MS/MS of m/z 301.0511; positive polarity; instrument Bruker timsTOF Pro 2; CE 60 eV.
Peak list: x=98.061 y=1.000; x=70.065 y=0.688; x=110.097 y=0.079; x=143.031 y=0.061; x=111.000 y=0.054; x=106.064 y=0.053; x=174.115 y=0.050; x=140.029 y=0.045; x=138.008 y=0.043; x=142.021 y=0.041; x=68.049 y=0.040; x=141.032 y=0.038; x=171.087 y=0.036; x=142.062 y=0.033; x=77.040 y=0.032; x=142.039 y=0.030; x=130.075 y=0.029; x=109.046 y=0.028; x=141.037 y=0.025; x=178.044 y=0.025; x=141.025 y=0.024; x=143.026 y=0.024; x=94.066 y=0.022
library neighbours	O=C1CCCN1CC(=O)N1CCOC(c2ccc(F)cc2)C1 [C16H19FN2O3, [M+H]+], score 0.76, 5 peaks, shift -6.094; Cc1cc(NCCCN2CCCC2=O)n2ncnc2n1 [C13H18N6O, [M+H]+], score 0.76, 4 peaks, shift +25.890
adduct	[M+H]+
neutral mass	300.0432
candidate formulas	C16H9FO5 (+1.4 ppm), C13H14Cl2N2O2 (+2.0 ppm), C11H10ClFN4O3 (+4.3 ppm), C14H17ClOS2 (+9.6 ppm); 68 CHNOPSFCl formulas within 10 ppm
formula	C13H14Cl2N2O2
precursor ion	C13H15Cl2N2O2+
diagnostic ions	77.040 = phenyl
groups	amide, lactam, benzene ring, aryl chloride
smiles	Cc1c(Cl)cc(NC(=O)C2CCCC(=O)N2)cc1Cl
name	N-(3,5-dichloro-4-methylphenyl)-6-oxopiperidine-2-carboxamide
